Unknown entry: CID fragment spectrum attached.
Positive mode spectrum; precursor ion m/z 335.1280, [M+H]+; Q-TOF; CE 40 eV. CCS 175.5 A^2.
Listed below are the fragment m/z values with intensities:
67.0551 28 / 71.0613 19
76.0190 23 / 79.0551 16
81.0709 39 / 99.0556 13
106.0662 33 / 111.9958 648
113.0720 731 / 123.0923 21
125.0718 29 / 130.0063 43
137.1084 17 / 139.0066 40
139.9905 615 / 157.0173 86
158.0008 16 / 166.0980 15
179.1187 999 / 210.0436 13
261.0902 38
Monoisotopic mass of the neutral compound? 334.1197. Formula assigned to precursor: C16H20ClN4O2+. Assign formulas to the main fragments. 179.1187 C10H15N2O+; 113.0720 C5H9N2O+; 111.9958 C5H3ClN+. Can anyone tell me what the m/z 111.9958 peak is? C5H3ClN+. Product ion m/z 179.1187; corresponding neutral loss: C6H5ClN2O. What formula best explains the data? C16H19ClN4O2. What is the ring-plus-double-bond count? 9. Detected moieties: amide; pyridine; aryl chloride. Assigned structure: CCc1nnc(CC2CCC(NC(=O)c3ncccc3Cl)C2)o1.
